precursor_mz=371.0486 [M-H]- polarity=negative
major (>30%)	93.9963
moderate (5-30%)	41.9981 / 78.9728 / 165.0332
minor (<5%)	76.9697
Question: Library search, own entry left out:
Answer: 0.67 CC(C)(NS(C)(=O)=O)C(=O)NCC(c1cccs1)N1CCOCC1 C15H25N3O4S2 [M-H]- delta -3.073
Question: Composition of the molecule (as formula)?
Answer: C13H16N4O5S2
Question: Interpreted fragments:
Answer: 165.0332 C4H9N2O3S-; 93.9963 CH4NO2S-; 78.9728 HNO2S-; 76.9697 CHO2S-; 41.9981 CNO-
Question: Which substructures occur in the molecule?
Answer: amide; sulfonamide; thiophene
Question: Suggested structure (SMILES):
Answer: CS(=O)(=O)NC(=O)CCNC(=O)CCc1nc(-c2ccsc2)no1
Question: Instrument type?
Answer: Orbitrap ID-X
Question: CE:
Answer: 60% (normalized)
